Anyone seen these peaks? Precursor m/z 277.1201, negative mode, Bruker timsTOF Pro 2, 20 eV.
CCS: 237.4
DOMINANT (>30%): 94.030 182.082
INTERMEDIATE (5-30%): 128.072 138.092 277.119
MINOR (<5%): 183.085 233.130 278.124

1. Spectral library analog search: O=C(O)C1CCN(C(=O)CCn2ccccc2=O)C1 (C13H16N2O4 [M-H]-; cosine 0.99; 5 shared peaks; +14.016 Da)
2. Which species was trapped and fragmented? [M-H]-
3. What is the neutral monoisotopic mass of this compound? 278.1267
4. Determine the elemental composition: C14H18N2O4
5. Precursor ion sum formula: C14H17N2O4-
6. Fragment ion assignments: 182.082 C9H12NO3-; 138.092 C8H12NO-; 128.072 C6H10NO2-; 94.030 C5H4NO-
7. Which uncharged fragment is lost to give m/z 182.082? C5H5NO
8. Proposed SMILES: c1(=O)ccccn1CCC(=O)N1CCC(C)(C(=O)O)C1
9. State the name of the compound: 3-methyl-1-[3-(2-oxo-1,2-dihydropyridin-1-yl)propanoyl]pyrrolidine-3-carboxylic acid
